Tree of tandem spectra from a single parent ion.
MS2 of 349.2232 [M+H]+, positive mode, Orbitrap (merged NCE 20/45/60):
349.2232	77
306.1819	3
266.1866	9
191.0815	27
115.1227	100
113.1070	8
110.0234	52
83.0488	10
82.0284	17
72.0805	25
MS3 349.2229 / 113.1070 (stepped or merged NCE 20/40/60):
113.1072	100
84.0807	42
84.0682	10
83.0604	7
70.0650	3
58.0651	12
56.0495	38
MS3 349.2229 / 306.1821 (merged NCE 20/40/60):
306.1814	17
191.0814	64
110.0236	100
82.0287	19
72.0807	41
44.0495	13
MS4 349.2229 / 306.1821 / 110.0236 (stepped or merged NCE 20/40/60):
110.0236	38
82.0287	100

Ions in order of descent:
C18H29N4O3+, minus C12H16N2O3 gives C6H13N2+
C18H29N4O3+, minus C2H5N gives C16H24N3O3+, minus C11H20N2O gives C5H4NO2+
{"formula": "C18H28N4O3", "smiles": "CCN1CCN(C(=O)CC2CCN(C(=O)c3ocnc3C)CC2)CC1"}
